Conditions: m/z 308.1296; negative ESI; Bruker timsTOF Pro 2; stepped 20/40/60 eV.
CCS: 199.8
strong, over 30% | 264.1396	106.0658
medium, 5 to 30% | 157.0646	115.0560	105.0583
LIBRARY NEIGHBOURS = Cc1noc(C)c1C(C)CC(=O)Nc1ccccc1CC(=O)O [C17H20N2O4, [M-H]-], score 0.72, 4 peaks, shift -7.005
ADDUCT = [M-H]-
NEUTRAL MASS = 309.1365
FORMULA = C19H19NO3
SMILES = Cc1ccccc1C1CC1C(=O)Nc1cccc(CC(=O)O)c1
